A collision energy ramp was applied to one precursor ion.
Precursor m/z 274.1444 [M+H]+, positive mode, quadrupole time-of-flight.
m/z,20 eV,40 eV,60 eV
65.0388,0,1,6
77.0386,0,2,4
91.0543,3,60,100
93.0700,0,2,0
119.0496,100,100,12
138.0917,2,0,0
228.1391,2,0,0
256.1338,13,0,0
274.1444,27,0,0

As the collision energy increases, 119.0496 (C8H7O+) gives way to 91.0543 (C7H7+) as the dominant ion.
Q: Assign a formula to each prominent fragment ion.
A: 256.1338 C16H18NO2+; 119.0496 C8H7O+; 91.0543 C7H7+
Q: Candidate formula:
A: C16H19NO3
Q: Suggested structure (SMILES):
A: Cc1ccccc1C(=O)N1CCC2(CC1)CC2C(=O)O
Q: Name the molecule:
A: 6-(2-methylbenzoyl)-6-azaspiro[2.5]octane-1-carboxylic acid
